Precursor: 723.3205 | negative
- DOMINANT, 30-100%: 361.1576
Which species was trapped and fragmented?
[2M-H]-
Formula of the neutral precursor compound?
C19H23FN2O4
What's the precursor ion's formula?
C38H45F2N4O8-
Instrument:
Bruker timsTOF Pro 2
CE:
40 eV
CCS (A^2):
258.6
